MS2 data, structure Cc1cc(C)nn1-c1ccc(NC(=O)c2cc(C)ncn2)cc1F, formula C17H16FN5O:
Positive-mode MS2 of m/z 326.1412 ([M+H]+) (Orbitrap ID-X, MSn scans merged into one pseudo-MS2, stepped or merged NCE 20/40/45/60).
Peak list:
m/e,rel. int.,assignment
95.0603,11,C5H7N2+
148.0431,8,
148.0557,10,
149.0635,7,
176.0381,8,
192.0568,17,
232.0883,100,C12H11FN3O+
326.1410,26,C17H17FN5O+
